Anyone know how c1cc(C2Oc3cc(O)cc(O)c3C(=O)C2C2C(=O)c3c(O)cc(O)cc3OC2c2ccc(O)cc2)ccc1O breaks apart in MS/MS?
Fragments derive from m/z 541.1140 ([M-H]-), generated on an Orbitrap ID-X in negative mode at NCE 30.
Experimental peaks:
125.0240  1.00, 151.0033  0.41, 309.0389  0.28, 311.0548  0.08, 345.1103  0.07, 371.0908  0.25, 415.0806  0.15
